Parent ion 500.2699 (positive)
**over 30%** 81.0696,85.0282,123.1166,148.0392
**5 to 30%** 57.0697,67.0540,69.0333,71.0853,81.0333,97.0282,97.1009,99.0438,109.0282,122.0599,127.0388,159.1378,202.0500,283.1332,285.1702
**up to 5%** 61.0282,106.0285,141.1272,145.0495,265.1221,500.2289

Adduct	[M+NH4]+
Formula	C21H38O12
Instrument	Orbitrap ID-X
Collision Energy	45% (normalized)
